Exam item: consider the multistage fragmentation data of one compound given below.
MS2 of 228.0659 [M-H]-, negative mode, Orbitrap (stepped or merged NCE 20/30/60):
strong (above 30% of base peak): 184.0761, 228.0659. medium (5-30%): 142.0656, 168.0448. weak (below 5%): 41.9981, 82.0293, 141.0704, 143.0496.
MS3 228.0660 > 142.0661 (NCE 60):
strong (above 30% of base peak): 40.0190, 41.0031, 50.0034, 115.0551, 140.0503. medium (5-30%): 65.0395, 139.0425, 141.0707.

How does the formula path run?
C13H10NO3- -(C3H2O3)-> C10H8N-
Formula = C13H11NO3
Smiles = Cc1[nH]c(=O)c(C(=O)O)cc1-c1ccccc1
